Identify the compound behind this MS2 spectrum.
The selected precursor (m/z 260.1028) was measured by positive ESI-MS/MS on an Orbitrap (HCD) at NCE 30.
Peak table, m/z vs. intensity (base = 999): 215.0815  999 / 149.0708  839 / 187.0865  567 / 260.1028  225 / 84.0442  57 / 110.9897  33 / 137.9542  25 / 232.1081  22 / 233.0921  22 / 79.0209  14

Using [M+H]+, the arithmetic 260.1028 - 1.0073 gives 259.0955 Da for M.
Entry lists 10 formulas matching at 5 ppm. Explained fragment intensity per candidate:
C13H13N3O3 -0.6 ppm, 97%
C8H14ClN7O +2.7 ppm, 35%
C7H14N7O2P +3.3 ppm, 24%
Best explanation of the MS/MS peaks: C13H13N3O3 (-0.6 ppm, RDBE 9).
Key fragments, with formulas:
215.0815 C12H11N2O2+, loss of formamide (or NH3 + CO) (CH3NO)
187.0865 C11H11N2O+, loss of C2H3NO2
149.0708 C8H9N2O+, loss of C5H5NO2
84.0442 C4H6NO+, loss of C9H8N2O2
These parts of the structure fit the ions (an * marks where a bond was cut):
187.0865 *CCC(*)Nc1nc2cc(C)ccc2o1
149.0708 *Nc1nc2cc(C)ccc2o1
Output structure C1(Nc2nc3cc(C)ccc3o2)CCC(=O)NC1=O, formula C13H13N3O3.
Stereo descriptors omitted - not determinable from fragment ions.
